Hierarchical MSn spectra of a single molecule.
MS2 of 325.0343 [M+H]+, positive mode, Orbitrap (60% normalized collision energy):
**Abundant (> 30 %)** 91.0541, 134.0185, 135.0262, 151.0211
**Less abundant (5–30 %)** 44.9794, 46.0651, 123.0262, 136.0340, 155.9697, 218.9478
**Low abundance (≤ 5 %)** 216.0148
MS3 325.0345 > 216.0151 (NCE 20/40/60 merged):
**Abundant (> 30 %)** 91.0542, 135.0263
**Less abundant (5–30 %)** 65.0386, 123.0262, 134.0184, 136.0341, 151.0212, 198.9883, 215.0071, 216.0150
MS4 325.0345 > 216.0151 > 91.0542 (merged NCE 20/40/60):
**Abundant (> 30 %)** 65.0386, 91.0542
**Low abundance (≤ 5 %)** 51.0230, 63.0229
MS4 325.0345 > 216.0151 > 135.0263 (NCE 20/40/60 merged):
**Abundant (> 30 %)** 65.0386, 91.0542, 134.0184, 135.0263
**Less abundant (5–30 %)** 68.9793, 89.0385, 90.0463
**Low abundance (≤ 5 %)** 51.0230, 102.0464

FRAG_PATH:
C10H17N2O4S3+ -(C2H7NO2S)-> C8H10NO2S2+ -(H3NO2S)-> C8H7S+
Molecular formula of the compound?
C10H16N2O4S3
Chemical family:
Organoheterocyclic compounds > Thiophenes > 2,3,5-trisubstituted thiophenes
Suggested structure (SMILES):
CCNC1CC(C)S(=O)(=O)c2sc(S(N)(=O)=O)cc21
Chemical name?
dorzolamide
